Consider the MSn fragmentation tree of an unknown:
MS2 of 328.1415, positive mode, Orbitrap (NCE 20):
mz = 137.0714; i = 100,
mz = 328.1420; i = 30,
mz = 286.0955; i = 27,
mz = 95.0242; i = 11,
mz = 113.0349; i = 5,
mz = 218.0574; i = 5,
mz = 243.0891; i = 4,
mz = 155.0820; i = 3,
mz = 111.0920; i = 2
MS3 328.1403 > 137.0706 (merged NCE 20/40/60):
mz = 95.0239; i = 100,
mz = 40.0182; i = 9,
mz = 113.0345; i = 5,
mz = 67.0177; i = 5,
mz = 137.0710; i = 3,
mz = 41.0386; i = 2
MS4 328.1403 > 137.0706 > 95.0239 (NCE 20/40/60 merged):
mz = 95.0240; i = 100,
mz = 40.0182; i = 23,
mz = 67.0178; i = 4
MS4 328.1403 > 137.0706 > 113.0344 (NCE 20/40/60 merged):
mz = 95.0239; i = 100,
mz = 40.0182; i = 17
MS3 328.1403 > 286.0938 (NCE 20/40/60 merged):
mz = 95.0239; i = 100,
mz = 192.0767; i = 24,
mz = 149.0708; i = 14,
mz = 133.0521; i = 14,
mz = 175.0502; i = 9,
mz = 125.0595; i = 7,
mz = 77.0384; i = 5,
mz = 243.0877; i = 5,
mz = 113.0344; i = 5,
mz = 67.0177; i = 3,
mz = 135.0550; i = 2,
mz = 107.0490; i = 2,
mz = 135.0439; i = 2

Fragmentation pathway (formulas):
C16H18N5O3+ -(C9H9N3O2)-> C7H9N2O+ -(C3H6)-> C4H3N2O+
C16H18N5O3+ -(C3H6)-> C13H12N5O3+
How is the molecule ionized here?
[M+H]+
What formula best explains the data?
C16H17N5O3
Please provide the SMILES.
COc1cccc(-c2nnc(NC(=O)c3ccnn3C(C)C)o2)c1
